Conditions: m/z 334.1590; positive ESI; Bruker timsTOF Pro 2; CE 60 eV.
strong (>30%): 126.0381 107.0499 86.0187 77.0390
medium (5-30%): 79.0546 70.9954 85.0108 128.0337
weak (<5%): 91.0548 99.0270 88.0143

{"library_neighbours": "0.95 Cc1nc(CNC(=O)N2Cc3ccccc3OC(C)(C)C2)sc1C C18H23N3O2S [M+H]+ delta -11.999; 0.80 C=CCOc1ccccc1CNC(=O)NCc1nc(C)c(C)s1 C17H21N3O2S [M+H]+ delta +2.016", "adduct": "[M+H]+", "neutral_mass": "333.1511", "candidate_formulas": "C12H26F3N3S2 (-0.9 ppm), C17H23N3O2S (+1.9 ppm), C17H20FN3O3 (+8.6 ppm); 47 CHNOPSFCl formulas within 10 ppm", "formula": "C17H23N3O2S", "fragments": "126.0381 C6H8NS+, 107.0499 C7H7O+, 91.0548 C7H7+, 79.0546 C6H7+, 77.0390 C6H5+", "diagnostic_ions": "91.0548 = benzyl/tropylium, 77.0390 = phenyl", "smiles": "Cc1nc(CNC(=O)NCc2ccccc2OC(C)C)sc1C"}
